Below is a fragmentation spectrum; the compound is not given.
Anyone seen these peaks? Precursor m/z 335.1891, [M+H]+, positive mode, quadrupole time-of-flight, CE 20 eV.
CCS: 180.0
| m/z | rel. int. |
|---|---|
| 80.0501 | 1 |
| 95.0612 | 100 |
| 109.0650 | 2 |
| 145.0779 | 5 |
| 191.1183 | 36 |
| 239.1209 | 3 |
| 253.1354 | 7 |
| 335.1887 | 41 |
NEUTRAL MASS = 334.1805
PRECURSOR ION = C17H24FN4O2+
FRAGMENTS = 253.1354 C13H18FN2O2+, 239.1209 C12H16FN2O2+, 191.1183 C11H15N2O+, 145.0779 C6H10FN2O+
FORMULA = C17H23FN4O2
RDBE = 8
GROUPS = amide, tertiary amine, pyrrolidine, furan, pyrazole
SMILES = Cc1cc(C)c(C(=O)NCC2CC(F)CN2Cc2cnn(C)c2)o1
